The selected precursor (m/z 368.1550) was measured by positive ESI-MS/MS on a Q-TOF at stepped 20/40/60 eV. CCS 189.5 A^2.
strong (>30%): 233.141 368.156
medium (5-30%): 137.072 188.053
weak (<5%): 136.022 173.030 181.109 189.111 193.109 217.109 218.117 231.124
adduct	[M+H]+
formula	C19H21N5OS
rdbe	12
groups	benzene ring; morpholine; pyrrolidine; thiazole; pyrimidine
smiles	c12ccccc1sc(C1CCCN1c1cc(N3CCOCC3)ncn1)n2
name	2-{1-[6-(morpholin-4-yl)pyrimidin-4-yl]pyrrolidin-2-yl}-1,3-benzothiazole
